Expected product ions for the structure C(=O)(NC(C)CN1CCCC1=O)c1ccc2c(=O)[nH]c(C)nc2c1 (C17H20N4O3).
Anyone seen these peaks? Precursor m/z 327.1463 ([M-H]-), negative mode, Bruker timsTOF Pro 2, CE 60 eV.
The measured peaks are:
**high** 158.048 [C9H6N2O-]
**mid** 228.077	213.054	184.050
**low** 214.062 [C11H8N3O2-]	197.060	185.074	182.072 [C11H8N3-]	114.036	89.027
Collision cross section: 189.4
